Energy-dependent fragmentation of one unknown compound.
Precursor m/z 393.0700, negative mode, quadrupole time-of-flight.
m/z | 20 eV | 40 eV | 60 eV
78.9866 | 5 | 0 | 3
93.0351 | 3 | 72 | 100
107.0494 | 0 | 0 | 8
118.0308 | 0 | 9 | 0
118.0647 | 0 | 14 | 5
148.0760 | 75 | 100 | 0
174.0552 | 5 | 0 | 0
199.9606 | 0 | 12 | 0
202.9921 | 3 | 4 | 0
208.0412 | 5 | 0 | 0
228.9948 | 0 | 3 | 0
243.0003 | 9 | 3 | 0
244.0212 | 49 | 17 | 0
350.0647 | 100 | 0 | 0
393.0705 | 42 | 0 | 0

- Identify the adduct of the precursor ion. [M-H]-
- Elemental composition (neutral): C18H19ClN2O4S
- Assigned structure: CC1Oc2ccccc2C1NC(=O)NCc1ccc(S(C)(=O)=O)c(Cl)c1
- Title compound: 1-[(3-chloro-4-methanesulfonylphenyl)methyl]-3-(2-methyl-2,3-dihydro-1-benzofuran-3-yl)urea
